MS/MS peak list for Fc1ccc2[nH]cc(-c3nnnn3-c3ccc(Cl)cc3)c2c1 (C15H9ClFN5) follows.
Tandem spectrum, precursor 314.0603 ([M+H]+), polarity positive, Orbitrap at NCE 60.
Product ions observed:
	{90.034, 5}
	{98.999, 26}
	{122.040, 4}
	{126.010, 13}
	{129.010, 15}
	{131.060, 7}
	{134.040, 31} C8H5FN+
	{135.048, 6} C8H6FN+
	{139.006, 24}
	{147.048, 6}
	{149.051, 15}
	{160.043, 6}
	{161.051, 23}
	{223.067, 14}
	{224.075, 26}
	{225.082, 11}
	{236.075, 10}
	{250.078, 61}
	{251.085, 100}
	{271.043, 73}
